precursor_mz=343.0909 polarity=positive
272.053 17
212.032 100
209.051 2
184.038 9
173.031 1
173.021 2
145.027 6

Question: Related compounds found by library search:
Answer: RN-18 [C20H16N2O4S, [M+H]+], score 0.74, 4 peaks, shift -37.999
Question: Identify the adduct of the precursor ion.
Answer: [M+H]+
Question: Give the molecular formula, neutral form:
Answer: C15H13F3N2O4
Question: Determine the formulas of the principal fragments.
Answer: 272.053 C12H9F3NO3+; 212.032 C10H5F3NO+; 184.038 C9H5F3N+; 145.027 C7H4F3+
Question: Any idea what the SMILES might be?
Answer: FC(F)(F)c1ccc(-c2noc(C)c2C(=O)OC(C)C(N)=O)cc1
Question: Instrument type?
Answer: Bruker timsTOF Pro 2
Question: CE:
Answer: 40 eV
Question: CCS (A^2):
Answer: 174.7
